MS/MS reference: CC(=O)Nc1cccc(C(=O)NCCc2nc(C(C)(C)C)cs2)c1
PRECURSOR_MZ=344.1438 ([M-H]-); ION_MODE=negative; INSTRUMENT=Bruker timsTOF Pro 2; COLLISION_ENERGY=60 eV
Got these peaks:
<5%: 117.046 [C7H5N2-]	133.054 [C8H7NO-]	135.063	145.041 [C8H5N2O-]	147.061
5-30%: 92.052 [C6H6N-]	98.020	112.023 [C5H6NS-]	113.043	135.056 [C7H7N2O-]	147.055 [C8H7N2O-]	154.074	189.070
>30%: 96.999 [C4H3NS-]	154.069 [C8H12NS-]
